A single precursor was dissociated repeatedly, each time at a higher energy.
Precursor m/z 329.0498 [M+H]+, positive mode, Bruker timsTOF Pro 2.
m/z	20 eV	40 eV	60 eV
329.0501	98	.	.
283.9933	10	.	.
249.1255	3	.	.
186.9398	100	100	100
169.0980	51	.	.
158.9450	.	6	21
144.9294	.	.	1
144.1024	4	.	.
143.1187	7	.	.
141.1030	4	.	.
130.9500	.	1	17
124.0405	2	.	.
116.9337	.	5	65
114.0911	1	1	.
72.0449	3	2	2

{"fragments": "283.9933 C11H11BrNO3+; 186.9398 C6H4BrO2+; 169.0980 C8H13N2O2+; 158.9450 C5H4BrO+; 130.9500 C4H4Br+; 116.9337 C3H2Br+", "formula": "C13H17BrN2O3", "smiles": "O=C(c1cc(Br)oc1C)N1CCC(C(=O)N(C)C)C1", "name": "1-(5-bromo-2-methylfuran-3-carbonyl)-N,N-dimethylpyrrolidine-3-carboxamide"}
